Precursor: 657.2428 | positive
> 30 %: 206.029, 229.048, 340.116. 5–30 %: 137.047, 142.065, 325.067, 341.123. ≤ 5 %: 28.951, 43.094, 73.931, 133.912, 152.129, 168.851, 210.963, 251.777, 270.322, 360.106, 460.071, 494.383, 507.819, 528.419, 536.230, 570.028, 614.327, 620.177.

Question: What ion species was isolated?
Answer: [2M+Na]+
Question: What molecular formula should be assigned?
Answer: C17H19NO5
Question: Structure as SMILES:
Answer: COc1ccc2c(CC(=O)N3CCCCC3C(=O)O)coc2c1
Question: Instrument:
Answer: Bruker timsTOF Pro 2
Question: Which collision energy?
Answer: 60 eV
Question: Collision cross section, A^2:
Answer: 286.6
